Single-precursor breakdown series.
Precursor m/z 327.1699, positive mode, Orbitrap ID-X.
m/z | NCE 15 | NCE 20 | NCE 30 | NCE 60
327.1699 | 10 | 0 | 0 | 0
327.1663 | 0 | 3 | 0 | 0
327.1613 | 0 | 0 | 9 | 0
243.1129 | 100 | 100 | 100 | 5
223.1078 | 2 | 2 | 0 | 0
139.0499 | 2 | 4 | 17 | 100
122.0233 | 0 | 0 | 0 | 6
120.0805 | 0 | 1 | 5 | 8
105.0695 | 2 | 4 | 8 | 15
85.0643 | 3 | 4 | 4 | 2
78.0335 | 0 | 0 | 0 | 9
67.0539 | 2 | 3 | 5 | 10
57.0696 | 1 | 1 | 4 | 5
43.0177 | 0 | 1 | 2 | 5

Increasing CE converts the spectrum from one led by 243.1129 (C14H15N2O2+) to one led by 139.0499 (C6H7N2O2+).
ADDUCT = [M+H]+
FRAGMENTS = 243.1129 C14H15N2O2+, 139.0499 C6H7N2O2+, 105.0695 C8H9+, 67.0539 C5H7+
FORMULA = C19H22N2O3
SMILES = CC(NC(=O)c1ccc(OC2CCOCC2)nc1)c1ccccc1
